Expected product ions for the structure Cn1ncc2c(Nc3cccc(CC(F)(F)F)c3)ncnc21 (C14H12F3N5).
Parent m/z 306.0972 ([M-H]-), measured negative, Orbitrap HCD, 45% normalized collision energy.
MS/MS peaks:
[
m=306.097 h=100
m=290.066 h=23
m=286.090 h=16
m=223.048 h=86
m=199.048 h=18
m=79.030 h=41
m=65.014 h=32
m=64.006 h=17
]
